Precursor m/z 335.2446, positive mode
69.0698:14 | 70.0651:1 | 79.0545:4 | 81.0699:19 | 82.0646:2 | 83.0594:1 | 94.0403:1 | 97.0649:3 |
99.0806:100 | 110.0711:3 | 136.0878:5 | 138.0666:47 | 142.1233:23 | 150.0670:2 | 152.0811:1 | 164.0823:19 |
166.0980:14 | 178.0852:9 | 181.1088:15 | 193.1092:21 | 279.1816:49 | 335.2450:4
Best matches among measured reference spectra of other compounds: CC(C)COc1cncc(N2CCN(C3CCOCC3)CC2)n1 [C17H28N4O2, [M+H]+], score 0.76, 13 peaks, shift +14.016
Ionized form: [M+H]+
Neutral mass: 334.2369
Deduce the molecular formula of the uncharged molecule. C18H30N4O2
In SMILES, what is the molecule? CC(C)COc1cncc(N2CCN(CC3CCOCC3)CC2)n1
Which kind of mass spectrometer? Bruker timsTOF Pro 2
Which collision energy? 40 eV
Collision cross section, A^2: 189.3
